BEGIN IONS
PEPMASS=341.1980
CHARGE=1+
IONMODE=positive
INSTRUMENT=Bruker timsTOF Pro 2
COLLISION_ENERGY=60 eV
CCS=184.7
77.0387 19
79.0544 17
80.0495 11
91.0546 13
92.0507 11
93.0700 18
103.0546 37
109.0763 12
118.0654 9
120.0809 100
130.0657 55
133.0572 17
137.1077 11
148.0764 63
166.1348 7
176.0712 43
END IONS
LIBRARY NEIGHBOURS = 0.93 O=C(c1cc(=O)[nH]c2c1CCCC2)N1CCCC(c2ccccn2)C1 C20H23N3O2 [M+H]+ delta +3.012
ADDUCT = [M+H]+
NEUTRAL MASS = 340.1899
FORMULA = C19H24N4O2
SMILES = Cn1ccnc1C1CCCN(C(=O)c2cc(=O)[nH]c3c2CCCC3)C1
